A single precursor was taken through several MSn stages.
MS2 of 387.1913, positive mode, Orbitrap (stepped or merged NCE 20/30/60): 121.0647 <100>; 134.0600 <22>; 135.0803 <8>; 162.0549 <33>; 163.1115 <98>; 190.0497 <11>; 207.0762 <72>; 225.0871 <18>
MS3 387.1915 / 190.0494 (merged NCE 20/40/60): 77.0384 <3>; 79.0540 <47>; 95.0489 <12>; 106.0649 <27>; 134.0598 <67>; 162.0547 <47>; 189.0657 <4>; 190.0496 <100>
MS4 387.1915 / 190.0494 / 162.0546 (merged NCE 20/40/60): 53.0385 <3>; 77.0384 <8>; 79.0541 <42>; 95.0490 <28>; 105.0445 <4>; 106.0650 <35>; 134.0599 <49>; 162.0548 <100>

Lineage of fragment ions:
C21H27N2O5+, minus C11H19NO2 gives C10H8NO3+, minus CO gives C9H8NO2+
ADDUCT: [M+H]+
FORMULA: C21H26N2O5
NAME: Olodaterol
SMILES: COc1ccc(CC(C)(C)NCC(O)c2cc(O)cc3c2OCC(=O)N3)cc1
